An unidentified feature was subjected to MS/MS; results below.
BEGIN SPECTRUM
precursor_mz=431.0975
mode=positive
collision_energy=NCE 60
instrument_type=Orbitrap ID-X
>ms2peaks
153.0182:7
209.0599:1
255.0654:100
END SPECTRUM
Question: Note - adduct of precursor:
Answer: [M+H]+
Question: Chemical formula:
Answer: C21H18O10
Question: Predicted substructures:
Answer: carboxylic acid, phenol, alcohol, glycoside, benzene ring
Question: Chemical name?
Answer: Chrysin 7-glucuronide
Question: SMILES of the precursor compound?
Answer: c1(O)cc(OC2OC(C(=O)O)C(O)C(O)C2O)cc2oc(-c3ccccc3)cc(=O)c12
Question: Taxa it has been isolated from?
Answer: Scutellaria comosa, Scutellaria schachristanica, Scutellaria scandens and 8 more
